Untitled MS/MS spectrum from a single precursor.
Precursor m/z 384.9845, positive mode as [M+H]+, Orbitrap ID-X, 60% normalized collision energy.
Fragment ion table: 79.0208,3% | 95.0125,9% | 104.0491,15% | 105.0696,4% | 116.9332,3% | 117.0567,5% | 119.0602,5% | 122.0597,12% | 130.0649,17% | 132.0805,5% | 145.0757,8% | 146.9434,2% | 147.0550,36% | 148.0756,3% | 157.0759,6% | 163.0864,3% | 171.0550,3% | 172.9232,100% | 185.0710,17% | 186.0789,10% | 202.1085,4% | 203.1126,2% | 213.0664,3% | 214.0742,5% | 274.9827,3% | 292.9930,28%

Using [M+H]+, the arithmetic 384.9845 - 1.0073 gives 383.9772 Da for M.
Allowing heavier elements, C14H13BrN2O4S fits at -1.9 ppm (RDBE 9).
Identify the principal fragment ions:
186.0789 C11H10N2O+, loss of C3H4BrO3S
185.0710 C11H9N2O+, loss of C3H5BrO3S
172.9232 C5H2BrO2+, loss of C9H12N2O2S
147.0550 C8H7N2O+, loss of C6H7BrO3S
130.0649 C9H8N+, loss of C5H6BrNO4S
122.0597 C7H8NO+, loss of C7H6BrNO3S
104.0491 C7H6N+, loss of C7H8BrNO4S
Best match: O=S1(=O)CCCN1c1cccc(NC(=O)c2ccc(Br)o2)c1 [C14H13BrN2O4S]
Some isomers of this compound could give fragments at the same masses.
